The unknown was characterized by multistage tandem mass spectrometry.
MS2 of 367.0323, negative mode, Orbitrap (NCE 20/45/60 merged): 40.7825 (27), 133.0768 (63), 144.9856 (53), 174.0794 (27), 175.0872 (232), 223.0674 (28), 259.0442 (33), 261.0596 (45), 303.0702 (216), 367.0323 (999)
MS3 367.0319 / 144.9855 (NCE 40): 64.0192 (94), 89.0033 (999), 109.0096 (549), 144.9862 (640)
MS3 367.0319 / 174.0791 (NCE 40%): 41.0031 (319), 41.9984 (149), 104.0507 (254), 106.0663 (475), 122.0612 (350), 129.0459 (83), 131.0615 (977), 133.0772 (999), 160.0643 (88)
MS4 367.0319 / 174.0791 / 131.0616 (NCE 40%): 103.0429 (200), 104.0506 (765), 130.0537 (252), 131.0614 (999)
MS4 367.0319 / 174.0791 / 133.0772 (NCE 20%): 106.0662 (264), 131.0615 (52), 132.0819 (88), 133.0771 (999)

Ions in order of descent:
C16H13ClFN2O3S-, minus C6H3ClFO2S gives C10H10N2O-, minus C2H3O gives C8H7N2-
C16H13ClFN2O3S-, minus C6H3ClFO2S gives C10H10N2O-, minus C2HO gives C8H9N2-
Adduct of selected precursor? [M-H]-. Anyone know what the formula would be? C16H14ClFN2O3S. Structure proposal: CC(=O)N1Cc2ccc(NS(=O)(=O)c3cc(F)cc(Cl)c3)cc2C1.
